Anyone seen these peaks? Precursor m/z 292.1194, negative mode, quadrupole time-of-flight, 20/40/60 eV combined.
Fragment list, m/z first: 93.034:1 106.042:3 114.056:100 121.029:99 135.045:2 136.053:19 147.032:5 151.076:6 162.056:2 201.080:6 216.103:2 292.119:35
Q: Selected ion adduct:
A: [M-H]-
Q: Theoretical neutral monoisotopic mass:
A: 293.1263
Q: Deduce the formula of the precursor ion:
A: C15H18NO5-
Q: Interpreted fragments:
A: 136.053 C8H8O2-, 121.029 C7H5O2-, 114.056 C5H8NO2-
Q: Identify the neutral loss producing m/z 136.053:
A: C7H10NO3
Q: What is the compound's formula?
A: C15H19NO5
Q: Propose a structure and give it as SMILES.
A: C1CN(C(=O)Cc2c(OC)cccc2OC)CC1C(=O)O
